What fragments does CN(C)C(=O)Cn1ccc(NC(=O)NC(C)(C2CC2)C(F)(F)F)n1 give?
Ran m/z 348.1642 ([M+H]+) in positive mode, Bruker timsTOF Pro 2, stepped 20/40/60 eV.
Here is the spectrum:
s (over 30%) | 96.056 122.035 195.088 212.114 348.165
m (5 to 30%) | 86.060 97.047 117.053 144.068 159.056 169.109 254.085 255.092 256.087 305.158 331.139
w (up to 5%) | 73.045 137.058 154.084 207.088
CCS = 181.6
